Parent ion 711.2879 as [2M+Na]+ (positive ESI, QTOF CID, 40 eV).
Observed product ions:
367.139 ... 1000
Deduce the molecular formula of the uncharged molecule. C17H20N4O4
